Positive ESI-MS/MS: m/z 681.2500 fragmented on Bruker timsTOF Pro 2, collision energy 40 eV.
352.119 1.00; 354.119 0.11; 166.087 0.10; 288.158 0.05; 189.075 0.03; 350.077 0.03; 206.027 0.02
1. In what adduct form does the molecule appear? [2M+Na]+
2. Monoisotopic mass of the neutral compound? 329.1297
3. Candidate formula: C15H23NO5S
4. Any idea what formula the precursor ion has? C30H46N2NaO10S2+
5. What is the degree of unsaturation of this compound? 5
6. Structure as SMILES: COc1cc(C)c(NS(=O)(=O)CC(OC)C2CC2)cc1OC
